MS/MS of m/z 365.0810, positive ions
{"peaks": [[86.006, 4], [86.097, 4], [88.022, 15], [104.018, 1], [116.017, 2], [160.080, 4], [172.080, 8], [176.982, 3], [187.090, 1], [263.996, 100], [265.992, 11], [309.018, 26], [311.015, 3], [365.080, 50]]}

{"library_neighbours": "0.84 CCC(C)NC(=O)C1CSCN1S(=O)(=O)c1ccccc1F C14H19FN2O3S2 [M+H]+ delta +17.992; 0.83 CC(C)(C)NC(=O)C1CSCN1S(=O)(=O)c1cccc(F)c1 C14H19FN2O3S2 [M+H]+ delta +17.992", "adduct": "[M+H]+", "neutral_mass": "364.0727", "formula": "C14H18F2N2O3S2", "groups": "amide, sulfonamide, thioether, benzene ring, aryl fluoride", "smiles": "c1(F)cc(F)ccc1S(=O)(=O)N1CSCC1C(=O)NC(C)CC", "instrument": "Bruker timsTOF Pro 2", "collision_energy": "20 eV", "ccs": "174.7"}
